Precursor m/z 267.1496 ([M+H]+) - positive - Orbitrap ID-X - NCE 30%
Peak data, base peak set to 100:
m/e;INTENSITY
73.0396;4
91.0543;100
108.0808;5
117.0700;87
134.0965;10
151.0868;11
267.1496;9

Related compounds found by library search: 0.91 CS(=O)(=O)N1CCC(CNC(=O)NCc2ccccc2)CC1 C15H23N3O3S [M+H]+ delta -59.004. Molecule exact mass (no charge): 266.1419. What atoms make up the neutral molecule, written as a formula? C17H18N2O. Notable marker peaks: 91.0543 = benzyl/tropylium. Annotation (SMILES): O=C(NCc1ccccc1)NC1Cc2ccccc2C1.
